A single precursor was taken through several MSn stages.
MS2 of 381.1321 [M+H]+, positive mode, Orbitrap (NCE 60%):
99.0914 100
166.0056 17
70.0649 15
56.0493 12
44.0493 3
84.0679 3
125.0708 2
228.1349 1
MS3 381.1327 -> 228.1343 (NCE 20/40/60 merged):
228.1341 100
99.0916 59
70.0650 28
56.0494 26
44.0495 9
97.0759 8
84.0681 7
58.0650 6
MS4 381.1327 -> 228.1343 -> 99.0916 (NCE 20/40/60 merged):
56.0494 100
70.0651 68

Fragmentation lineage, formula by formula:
C17H22ClN4O4+ -(C7H4ClNO)-> C10H18N3O3+ -(C5H7NO3)-> C5H11N2+
Formula: C17H21ClN4O4
Smiles: CCOC(=O)CNC(=O)N1CCN(Cc2nc3ccc(Cl)cc3o2)CC1
Name: ETHYL 2-({4-[(6-CHLORO-1,3-BENZOXAZOL-2-YL)METHYL]PIPERAZINE-1-CARBONYL}AMINO)ACETATE
